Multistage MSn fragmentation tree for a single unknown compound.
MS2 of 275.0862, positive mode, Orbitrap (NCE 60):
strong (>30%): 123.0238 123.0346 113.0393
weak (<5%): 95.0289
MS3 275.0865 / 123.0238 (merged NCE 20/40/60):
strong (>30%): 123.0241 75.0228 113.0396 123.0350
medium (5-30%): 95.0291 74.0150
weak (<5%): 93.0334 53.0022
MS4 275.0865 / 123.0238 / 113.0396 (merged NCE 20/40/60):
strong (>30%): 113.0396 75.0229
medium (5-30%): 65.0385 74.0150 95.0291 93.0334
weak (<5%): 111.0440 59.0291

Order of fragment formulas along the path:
C11H16FN2O3S+, minus C4H12N2O2S gives C7H4FO+
So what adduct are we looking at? [M+H]+. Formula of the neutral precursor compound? C11H15FN2O3S. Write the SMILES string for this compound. N(CCN(C)C(=O)c1ccc(F)cc1)S(C)(=O)=O.
